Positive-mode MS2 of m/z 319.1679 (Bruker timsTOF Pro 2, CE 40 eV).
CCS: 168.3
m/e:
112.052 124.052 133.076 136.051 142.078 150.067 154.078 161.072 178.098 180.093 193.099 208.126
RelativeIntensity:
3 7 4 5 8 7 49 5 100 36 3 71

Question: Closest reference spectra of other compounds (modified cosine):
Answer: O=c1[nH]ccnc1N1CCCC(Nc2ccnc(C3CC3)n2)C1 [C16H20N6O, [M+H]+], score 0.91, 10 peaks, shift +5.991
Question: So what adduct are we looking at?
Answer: [M+H]+
Question: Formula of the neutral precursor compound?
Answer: C15H19FN6O
Question: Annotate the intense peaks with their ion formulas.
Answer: 208.126 C11H15FN3+, 180.093 C9H11FN3+, 178.098 C9H12N3O+, 154.078 C7H9FN3+, 150.067 C7H8N3O+, 142.078 C6H9FN3+, 136.051 C6H6N3O+, 124.052 C5H6N3O+
Question: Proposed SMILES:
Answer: n1cnc(NC2CCCN(c3ncc[nH]c3=O)C2)c(F)c1CC
